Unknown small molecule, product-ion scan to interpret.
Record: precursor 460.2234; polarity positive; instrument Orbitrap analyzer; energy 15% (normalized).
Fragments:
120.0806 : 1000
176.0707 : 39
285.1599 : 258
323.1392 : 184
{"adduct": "[M+H]+", "formula": "C27H29N3O4", "smiles": "CCOc1ccc(NC(=O)C(Cc2ccccc2)NC(=O)CNC(=O)c2ccc(C)cc2)cc1"}
